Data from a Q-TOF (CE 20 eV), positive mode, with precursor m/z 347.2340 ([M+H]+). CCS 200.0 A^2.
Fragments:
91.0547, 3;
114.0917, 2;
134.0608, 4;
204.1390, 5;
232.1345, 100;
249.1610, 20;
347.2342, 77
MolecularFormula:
C20H30N2O3
Connectivity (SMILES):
CC1CN(C(=O)c2ccc(CNC3CCOCC3C)cc2)CC(C)O1
